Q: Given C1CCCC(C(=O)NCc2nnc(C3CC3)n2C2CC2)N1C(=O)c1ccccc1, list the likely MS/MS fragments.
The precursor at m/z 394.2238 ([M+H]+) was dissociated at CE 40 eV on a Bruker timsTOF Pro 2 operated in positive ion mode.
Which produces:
Faint (up to 5%)	77.039 [C6H5+] 179.130 [C9H15N4+]
Moderate (5 to 30%)	162.104 [C9H12N3+] 216.103 [C13H14NO2+]
Intense (over 30%)	105.034 [C7H5O+] 188.108 [C12H14NO+]
